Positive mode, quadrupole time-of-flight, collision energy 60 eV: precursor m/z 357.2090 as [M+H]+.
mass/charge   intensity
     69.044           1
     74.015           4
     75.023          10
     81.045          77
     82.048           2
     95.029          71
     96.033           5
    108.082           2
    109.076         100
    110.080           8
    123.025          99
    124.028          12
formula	C20H25FN4O
rdbe	10
smiles	CCn1ccnc1CN(C(=O)c1ccc(F)cc1)C1CC12CCNCC2
